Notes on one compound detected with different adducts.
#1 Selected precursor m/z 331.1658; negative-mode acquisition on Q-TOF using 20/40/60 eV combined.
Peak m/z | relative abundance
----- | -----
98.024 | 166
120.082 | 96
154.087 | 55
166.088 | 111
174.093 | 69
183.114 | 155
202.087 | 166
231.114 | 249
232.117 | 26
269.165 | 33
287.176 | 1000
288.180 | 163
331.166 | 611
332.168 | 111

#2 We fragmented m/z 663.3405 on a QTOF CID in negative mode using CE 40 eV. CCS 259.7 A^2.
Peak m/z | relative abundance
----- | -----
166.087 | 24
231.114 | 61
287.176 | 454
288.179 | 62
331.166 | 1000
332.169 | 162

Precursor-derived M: 332.1731 from 331.1658 as [M-H]-; 332.1739 from 663.3405 as [2M-H]-.
Formula	C18H24N2O4
Fragments	from the [2M-H]- precursor, 331.166 C18H23N2O4-, 287.176 C17H23N2O2-, 231.114 C13H15N2O2-
Smiles	CC(C)CN1CC(C(=O)Nc2cc(C(=O)O)c(C)cc2C)CC1=O
